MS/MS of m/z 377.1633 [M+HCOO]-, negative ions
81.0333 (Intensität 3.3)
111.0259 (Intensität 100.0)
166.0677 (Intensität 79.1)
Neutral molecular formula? C17H21FN4O2
Fragmentation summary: 166.0677 C9H9FNO-; 111.0259 C6H4FO-
Best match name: 3-(1-tert-butyl-1H-pyrazol-4-yl)-1-(6-fluoro-3,4-dihydro-2H-1-benzopyran-4-yl)urea
Any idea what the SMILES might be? CC(C)(C)n1cc(NC(=O)NC2CCOc3ccc(F)cc32)cn1
Instrument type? Bruker timsTOF Pro 2
Which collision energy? 40 eV
Collision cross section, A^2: 197.4
